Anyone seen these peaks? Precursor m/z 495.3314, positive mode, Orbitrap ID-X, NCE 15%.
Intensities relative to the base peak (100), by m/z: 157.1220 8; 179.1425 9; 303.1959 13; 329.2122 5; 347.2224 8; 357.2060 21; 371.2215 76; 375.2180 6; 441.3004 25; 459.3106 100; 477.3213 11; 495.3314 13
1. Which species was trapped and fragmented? [M+H]+
2. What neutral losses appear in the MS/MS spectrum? H4O2 (two waters) to 459.3106
3. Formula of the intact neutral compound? C28H46O7
4. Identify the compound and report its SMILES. C1CC2C(=CC(=O)C3CC(O)C(O)CC32C)C2(O)CCC(C(C)(O)C(O)CC(C)C(C)(C)O)C12C
5. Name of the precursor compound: Makisteron-A
